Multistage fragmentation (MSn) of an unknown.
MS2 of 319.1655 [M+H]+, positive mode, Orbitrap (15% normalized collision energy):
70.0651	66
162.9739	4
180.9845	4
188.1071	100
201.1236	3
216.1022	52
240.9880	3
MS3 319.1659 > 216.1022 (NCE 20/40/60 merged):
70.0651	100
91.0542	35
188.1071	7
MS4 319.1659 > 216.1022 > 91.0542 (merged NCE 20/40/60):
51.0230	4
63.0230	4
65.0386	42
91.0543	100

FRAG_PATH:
C17H23N2O4+ -(C4H9NO2)-> C13H14NO2+ -(C6H7NO2)-> C7H7+
Which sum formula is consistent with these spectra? C17H22N2O4
Predicted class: Carboxylic acids and derivatives / Amino acids, peptides, and analogues
Deduced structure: CCOC(=O)CNC(=O)C1CCCN1C(=O)Cc1ccccc1
Annotated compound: Noopept
